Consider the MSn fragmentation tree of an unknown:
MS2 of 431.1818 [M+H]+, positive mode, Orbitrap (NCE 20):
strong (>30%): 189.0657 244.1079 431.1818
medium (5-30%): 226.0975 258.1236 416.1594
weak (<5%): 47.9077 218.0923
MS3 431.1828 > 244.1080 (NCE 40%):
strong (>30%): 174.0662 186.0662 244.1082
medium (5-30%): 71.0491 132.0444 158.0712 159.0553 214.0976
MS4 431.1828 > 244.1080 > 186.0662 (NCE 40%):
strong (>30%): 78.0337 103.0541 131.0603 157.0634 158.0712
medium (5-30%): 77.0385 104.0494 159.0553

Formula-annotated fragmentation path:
C23H23N6O3+ -(C10H9N3O)-> C13H14N3O2+ -(C3H6O)-> C10H8N3O+
FORMULA: C23H22N6O3
SMILES: COc1c2ccc(C(=O)N3CC(Cn4nc(-c5cccnc5)ccc4=O)C3)cc2nn1C
